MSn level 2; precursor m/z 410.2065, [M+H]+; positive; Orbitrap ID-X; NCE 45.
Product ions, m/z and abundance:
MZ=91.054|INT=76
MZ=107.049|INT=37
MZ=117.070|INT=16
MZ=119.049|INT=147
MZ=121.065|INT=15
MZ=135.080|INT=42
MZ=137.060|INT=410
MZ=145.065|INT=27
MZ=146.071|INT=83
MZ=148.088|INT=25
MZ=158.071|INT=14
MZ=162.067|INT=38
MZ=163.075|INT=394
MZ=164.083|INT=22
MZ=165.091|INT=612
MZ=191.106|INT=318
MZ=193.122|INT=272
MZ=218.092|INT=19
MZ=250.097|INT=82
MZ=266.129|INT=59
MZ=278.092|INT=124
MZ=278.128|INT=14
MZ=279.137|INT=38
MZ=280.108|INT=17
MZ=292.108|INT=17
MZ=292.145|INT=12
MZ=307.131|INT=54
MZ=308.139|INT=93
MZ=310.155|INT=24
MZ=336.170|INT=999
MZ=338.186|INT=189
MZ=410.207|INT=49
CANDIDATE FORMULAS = C21H29F2N3OS (-1.8 ppm), C23H27N3O4 (-2.3 ppm), C15H29ClFN7O3 (-3.0 ppm); 43 CHNOPSFCl formulas within 5 ppm
FORMULA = C23H27N3O4
SMILES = CCOC(=O)c1nc(NCCc2ccc(OCC)c(OCC)c2)c2ccccc2n1
